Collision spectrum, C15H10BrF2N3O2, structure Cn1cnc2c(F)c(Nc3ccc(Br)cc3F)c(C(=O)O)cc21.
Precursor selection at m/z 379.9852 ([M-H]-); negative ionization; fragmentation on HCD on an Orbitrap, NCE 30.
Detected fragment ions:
# intense (>30%)
78.9182 [Br-],300.9649,315.9883 [C14H8BrFN3-]
# moderate (5-30%)
236.0621 [C14H7FN3-],280.9589,320.9713,335.9948 [C14H9BrF2N3-]
# faint (<5%)
295.9819 [C14H7BrN3-],379.9845 [C15H9BrF2N3O2-]
